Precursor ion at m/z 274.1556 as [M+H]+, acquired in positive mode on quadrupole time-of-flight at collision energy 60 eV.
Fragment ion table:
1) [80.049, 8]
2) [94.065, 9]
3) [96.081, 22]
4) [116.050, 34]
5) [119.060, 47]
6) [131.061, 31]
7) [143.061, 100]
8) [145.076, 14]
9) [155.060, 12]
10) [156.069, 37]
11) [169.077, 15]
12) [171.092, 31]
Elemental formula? C15H19N3O2
Exercise: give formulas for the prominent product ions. 156.069 C10H8N2+, 143.061 C9H7N2+, 119.060 C7H7N2+
Count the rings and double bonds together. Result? 8
Any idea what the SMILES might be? C1CN(CCC(=O)O)CCC1c1c[nH]c2ncccc12
